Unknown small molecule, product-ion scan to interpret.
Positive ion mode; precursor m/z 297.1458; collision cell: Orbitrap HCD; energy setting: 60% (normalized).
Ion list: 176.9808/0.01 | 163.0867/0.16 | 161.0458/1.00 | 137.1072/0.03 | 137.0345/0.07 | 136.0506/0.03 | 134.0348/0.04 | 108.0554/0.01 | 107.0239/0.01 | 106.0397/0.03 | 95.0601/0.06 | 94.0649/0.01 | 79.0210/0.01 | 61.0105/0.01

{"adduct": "[M+H]+", "neutral_mass": "296.1386", "fragments": "163.0867 C9H11N2O+, 161.0458 C7H5N4O+, 136.0506 C6H6N3O+, 134.0348 C6H4N3O+, 95.0601 C5H7N2+", "formula": "C15H16N6O", "groups": "amide; pyridine; pyrazole", "smiles": "Cn1nc2c(c1C(=O)Nc1ccc3ncnn3c1)CCCC2"}
